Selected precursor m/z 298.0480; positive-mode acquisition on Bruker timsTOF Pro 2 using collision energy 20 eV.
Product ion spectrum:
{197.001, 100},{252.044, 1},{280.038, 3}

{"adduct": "[M+H]+", "formula": "C13H12ClNO5", "smiles": "O=C(NC1(C(=O)O)CC1)c1cc(Cl)c2c(c1)OCCO2"}
